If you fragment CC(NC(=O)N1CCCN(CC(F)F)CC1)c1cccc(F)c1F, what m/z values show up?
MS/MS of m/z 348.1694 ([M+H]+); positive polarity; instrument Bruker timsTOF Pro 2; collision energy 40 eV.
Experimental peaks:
```text
191.100 37
165.120 1000
163.105 42
163.069 272
141.052 100
137.090 207
122.078 301
108.063 106
94.047 38
```
CCS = 172.0
